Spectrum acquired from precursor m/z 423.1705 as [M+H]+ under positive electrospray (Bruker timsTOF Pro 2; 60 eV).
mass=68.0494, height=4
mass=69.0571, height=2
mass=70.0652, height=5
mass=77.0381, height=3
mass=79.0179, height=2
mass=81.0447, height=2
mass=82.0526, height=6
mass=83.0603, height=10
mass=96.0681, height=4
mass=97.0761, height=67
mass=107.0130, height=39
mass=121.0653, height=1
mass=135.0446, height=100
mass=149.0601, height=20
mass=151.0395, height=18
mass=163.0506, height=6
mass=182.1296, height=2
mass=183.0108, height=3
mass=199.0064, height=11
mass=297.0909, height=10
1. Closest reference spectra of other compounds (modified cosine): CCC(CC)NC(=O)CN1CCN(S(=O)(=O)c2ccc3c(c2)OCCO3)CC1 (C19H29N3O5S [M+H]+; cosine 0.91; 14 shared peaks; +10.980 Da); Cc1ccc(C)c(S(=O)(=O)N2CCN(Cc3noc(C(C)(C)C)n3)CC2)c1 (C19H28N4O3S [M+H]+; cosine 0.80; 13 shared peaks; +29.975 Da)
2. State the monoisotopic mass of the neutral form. 422.1624
3. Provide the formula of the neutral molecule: C19H26N4O5S
4. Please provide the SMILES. CC(C)(C)c1nc(CN2CCN(S(=O)(=O)c3ccc4c(c3)OCCO4)CC2)no1
5. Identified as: 1-[(5-tert-butyl-1,2,4-oxadiazol-3-yl)methyl]-4-(2,3-dihydro-1,4-benzodioxine-6-sulfonyl)piperazine
